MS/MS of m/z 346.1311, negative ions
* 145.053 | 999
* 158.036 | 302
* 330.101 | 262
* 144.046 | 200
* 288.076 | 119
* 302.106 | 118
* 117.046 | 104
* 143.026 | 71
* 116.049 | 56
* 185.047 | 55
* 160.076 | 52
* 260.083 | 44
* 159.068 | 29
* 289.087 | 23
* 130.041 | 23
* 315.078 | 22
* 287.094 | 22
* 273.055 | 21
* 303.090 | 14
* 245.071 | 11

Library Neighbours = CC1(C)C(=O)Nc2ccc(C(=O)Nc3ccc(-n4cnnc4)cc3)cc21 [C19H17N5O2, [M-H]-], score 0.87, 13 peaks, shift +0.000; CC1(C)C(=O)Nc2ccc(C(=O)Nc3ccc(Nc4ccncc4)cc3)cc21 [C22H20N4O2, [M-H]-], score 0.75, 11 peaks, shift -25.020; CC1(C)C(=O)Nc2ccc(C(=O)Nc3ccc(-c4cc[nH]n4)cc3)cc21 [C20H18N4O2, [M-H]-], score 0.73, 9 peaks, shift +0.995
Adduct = [M-H]-
Neutral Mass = 347.1382
Formula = C19H17N5O2
Precursor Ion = C19H16N5O2-
Fragments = 330.101 C18H12N5O2-, 302.106 C17H12N5O-, 144.046 C9H6NO-
Smiles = CC1(C)C(=O)Nc2ccc(C(=O)Nc3ccc(-n4cncn4)cc3)cc21
Instrument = Bruker timsTOF Pro 2
Collision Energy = 60 eV
Ccs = 193.8
